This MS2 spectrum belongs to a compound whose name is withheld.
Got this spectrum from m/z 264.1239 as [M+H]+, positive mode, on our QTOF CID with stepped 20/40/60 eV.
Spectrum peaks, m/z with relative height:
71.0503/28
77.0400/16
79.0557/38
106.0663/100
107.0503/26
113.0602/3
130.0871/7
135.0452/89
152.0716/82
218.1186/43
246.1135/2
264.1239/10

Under [M+H]+, neutral M equals 264.1239 - 1.0073 = 263.1166 Da.
16 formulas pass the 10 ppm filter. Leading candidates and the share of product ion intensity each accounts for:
C7H17N7O2S +0.7 ppm, 100%
C14H17NO4 +3.3 ppm, 100%
C12H14FN5O -6.1 ppm, 79%
C8H18N5O3P +7.2 ppm, 80%
C7H14FN7O3 +9.2 ppm, 100%
Tie-break: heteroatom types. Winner C14H17NO4 (+3.3 ppm, RDBE 7); runner-up C7H17N7O2S needs more element kinds.
How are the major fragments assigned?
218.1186 C13H16NO2+, loss of formic acid (or H2O + CO) (CH2O2)
152.0716 C8H10NO2+, loss of C6H8O2
135.0452 C8H7O2+, loss of C6H11NO2
130.0871 C6H12NO2+, loss of C8H6O2
107.0503 C7H7O+, loss of C7H11NO3
106.0663 C7H8N+, loss of C7H10O4
79.0557 C6H7+, loss of C8H11NO4
77.0400 C6H5+, loss of C8H13NO4; phenyl
71.0503 C4H7O+, loss of C10H11NO3
The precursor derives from 2-[2-(oxolan-2-yl)acetamido]-2-phenylacetic acid (C14H17NO4), SMILES O=C(CC1CCCO1)NC(C(=O)O)c1ccccc1.
